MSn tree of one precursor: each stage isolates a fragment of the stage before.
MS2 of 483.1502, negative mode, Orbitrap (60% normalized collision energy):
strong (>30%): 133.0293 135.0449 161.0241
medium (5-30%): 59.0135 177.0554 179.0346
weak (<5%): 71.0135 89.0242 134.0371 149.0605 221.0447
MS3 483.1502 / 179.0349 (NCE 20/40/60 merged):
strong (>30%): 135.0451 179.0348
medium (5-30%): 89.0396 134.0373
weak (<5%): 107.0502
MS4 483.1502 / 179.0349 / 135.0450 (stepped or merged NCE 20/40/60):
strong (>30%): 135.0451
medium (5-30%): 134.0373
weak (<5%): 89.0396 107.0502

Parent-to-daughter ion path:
C22H27O12-, minus C13H20O8 gives C9H7O4-, minus CO2 gives C8H7O2-
Question: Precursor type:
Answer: [M-H]-
Question: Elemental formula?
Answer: C22H28O12
Question: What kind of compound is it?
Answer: Hydroxycinnamic acids and derivatives
Question: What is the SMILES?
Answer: CC(COC1OC(COC(=O)C=Cc2ccc(O)c(O)c2)C(O)C(O)C1O)C1(O)COC(=O)C1
